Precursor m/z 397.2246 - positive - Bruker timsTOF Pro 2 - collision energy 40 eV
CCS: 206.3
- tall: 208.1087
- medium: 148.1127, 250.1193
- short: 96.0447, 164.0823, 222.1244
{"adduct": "[M+H]+", "formula": "C22H28N4O3", "smiles": "Cc1cccc2c1CCN(C(=O)CCc1c(C)nc(N3CCOCC3)[nH]c1=O)C2"}
